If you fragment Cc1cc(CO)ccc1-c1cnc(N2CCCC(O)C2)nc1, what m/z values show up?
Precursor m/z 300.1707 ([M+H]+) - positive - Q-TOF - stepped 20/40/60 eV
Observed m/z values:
high, above 30% of base peak | 300.1714 [C17H22N3O2+] / 282.1614 [C17H20N3O+] / 254.1302 [C15H16N3O+]
mid, 5-30% | 240.1143 [C14H14N3O+] / 235.1114 / 228.1140 [C13H14N3O+] / 199.0884 [C12H11N2O+] / 181.0774 [C12H9N2+] / 169.0767 [C11H9N2+] / 129.0703 / 115.0548
low, below 5% | 168.0707 [C11H8N2+]
Ion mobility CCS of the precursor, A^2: 177.9
